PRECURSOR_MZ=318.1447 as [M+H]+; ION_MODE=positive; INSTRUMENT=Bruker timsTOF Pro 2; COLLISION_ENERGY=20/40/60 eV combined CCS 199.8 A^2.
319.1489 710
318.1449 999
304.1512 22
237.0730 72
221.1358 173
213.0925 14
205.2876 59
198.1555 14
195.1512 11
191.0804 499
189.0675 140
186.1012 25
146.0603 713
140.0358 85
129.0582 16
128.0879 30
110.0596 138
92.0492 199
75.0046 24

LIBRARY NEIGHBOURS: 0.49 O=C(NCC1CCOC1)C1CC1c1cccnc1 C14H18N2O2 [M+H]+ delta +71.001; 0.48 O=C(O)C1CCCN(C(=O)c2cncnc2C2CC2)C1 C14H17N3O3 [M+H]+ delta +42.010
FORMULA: C16H19N3O4
FRAGMENTS: 191.0804 C10H11N2O2+, 146.0603 C9H8NO+, 110.0596 C6H8NO+, 92.0492 C6H6N+
NAME: rac-(5R,6S)-4-methyl-6-{2-oxa-5-azabicyclo[4.1.0]heptane-5-carbonyl}-5-(pyridin-3-yl)morpholin-3-one
SMILES: CN1C(=O)COC(C(=O)N2CCOC3CC32)C1c1cccnc1
